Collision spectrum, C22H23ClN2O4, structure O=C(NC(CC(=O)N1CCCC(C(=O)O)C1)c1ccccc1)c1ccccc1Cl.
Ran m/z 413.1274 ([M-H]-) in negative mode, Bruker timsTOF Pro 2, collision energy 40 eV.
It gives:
strong (>30%): 214.1240 128.0720 258.1139
medium (5-30%): 146.0604 154.0065 103.0549 126.0922
weak (<5%): 159.0694
CCS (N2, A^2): 195.3
